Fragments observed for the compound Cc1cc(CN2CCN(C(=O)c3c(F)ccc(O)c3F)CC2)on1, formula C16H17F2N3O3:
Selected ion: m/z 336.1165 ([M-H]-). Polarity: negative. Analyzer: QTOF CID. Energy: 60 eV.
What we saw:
MZ | rel_int %
89.0024 | 38
109.0099 | 48
116.0144 | 20
125.0373 | 14
129.0119 | 8
136.0201 | 24
137.0416 | 10
157.0100 | 11
160.0563 | 11
163.0199 | 7
164.0143 | 90
164.0539 | 21
170.0225 | 8
177.0184 | 29
177.0238 | 100
178.0304 | 69
